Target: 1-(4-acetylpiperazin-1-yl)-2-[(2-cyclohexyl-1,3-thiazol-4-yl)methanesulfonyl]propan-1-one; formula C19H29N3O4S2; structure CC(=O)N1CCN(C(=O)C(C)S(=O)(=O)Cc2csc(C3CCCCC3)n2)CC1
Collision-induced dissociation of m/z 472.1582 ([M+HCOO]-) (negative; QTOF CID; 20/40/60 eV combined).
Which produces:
MAJOR (above 30% of base peak): [298.0575 [C13H16NO3S2-],426.1525 [C19H28N3O4S2-]]
MODERATE (5-30%): [208.1164,334.1567,427.1638 [C19H29N3O4S2-]]
MINOR (below 5%): [127.0878 [C6H11N2O-],180.0933,183.1175]
